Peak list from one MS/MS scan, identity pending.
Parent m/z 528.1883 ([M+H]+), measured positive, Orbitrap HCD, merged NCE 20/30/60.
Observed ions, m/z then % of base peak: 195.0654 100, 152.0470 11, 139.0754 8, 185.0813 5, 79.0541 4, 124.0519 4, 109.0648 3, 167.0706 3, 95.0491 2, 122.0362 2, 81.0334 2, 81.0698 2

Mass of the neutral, [M+H]+ basis: 528.1883 - 1.0073 = 527.1810 Da
A 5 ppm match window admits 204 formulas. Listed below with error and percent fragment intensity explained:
C22H30ClF4N3O5 0.0 ppm, 100%
C17H30FN7O9S +0.1 ppm, 100%
C21H31F2NO12 -0.8 ppm, 100%
C22H31Cl2N7O4 -0.8 ppm, 100%
C27H29NO10 +3.6 ppm, 100%
Equal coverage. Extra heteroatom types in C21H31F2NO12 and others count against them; C27H29NO10 stands (+3.6 ppm, RDBE 14).
Explaining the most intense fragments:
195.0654 C10H11O4+, loss of C17H19NO6
185.0813 C9H13O4+, loss of C18H17NO6
167.0706 C9H11O3+, loss of C18H19NO7
152.0470 C8H8O3+, loss of C19H22NO7
139.0754 C8H11O2+, loss of C19H19NO8
124.0519 C7H8O2+, loss of C20H22NO8
109.0648 C7H9O+, loss of C20H21NO9
To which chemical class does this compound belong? Benzoic acids and derivatives
Confirmed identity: Pirozadil, C27H29NO10, c1(OC)c(OC)cc(C(=O)OCc2cccc(COC(=O)c3cc(OC)c(OC)c(OC)c3)n2)cc1OC
Caveat: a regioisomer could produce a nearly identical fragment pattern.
